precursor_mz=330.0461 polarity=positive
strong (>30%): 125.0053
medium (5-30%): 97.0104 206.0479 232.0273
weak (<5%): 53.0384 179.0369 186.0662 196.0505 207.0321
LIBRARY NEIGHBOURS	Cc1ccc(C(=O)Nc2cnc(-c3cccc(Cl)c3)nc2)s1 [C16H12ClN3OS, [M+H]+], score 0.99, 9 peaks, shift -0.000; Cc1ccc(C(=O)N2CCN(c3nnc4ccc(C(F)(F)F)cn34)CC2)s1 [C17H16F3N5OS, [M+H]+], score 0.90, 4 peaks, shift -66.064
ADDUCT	[M+H]+
FORMULA	C16H12ClN3OS
FRAGMENTS	232.0273 C11H7ClN3O+, 206.0479 C10H9ClN3+, 125.0053 C6H5OS+, 97.0104 C5H5S+
SMILES	Cc1ccsc1C(=O)Nc1cnc(-c2ccc(Cl)cc2)nc1
INSTRUMENT	Orbitrap ID-X
COLLISION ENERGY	NCE 60
